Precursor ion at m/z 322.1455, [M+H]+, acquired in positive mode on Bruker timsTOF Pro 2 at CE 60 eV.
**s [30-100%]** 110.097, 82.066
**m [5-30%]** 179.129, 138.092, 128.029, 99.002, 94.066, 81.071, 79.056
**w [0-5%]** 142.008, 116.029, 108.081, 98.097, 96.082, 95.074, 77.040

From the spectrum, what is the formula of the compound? C13H19N7OS. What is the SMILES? n1(CC2CCCCN2CC(=O)Nc2nnc(C)s2)cncn1. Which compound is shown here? N-(5-methyl-1,3,4-thiadiazol-2-yl)-2-{2-[(1H-1,2,4-triazol-1-yl)methyl]piperidin-1-yl}acetamide.
